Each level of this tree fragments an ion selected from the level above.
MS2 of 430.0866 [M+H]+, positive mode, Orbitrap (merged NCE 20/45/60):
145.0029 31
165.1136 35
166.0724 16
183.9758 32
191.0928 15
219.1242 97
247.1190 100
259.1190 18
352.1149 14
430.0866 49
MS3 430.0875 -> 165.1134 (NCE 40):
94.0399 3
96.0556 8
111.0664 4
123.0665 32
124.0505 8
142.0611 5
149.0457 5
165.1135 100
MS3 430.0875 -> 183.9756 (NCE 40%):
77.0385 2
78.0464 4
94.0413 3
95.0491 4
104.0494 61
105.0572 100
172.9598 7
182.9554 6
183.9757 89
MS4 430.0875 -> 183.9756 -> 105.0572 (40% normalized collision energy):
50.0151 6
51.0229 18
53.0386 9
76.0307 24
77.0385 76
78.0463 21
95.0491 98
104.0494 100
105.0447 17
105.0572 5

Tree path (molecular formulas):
C19H21BrN5O2+ -(C11H8BrNO2)-> C8H13N4+
C19H21BrN5O2+ -(C12H14N4O2)-> C7H7BrN+ -(Br)-> C7H7N+
FORMULA	C19H20BrN5O2
SMILES	O=C(Nc1cncnc1N1CCCC1)C1CC(=O)N(c2cccc(Br)c2)C1
